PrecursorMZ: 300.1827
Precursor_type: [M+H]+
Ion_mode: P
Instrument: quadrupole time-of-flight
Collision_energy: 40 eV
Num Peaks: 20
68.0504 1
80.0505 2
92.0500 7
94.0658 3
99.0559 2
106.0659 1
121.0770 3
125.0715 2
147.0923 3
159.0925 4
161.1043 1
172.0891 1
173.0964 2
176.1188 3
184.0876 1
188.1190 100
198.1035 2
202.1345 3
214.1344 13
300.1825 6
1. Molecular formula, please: C16H21N5O
2. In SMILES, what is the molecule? c1(C2CC2)cc(N2CC(N3CCNC3=O)C2)nc(C2CC2)n1
3. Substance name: 1-[1-(2,6-dicyclopropylpyrimidin-4-yl)azetidin-3-yl]imidazolidin-2-one
